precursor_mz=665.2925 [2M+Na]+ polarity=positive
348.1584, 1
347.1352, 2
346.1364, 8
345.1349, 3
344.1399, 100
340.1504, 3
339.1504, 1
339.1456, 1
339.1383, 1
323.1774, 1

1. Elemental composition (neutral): C16H23N3O2S
2. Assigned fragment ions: 344.1399 C16H23N3NaO2S+
3. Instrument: Bruker timsTOF Pro 2
4. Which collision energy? 20 eV
5. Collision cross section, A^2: 249.1
